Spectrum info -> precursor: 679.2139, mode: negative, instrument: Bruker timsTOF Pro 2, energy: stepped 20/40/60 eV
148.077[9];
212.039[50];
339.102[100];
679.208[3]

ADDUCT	[2M-H]-
FORMULA	C15H20N2O5S
SMILES	C1CCCN(S(=O)(=O)c2ccc(C)c(NC(C)=O)c2)C1C(=O)O
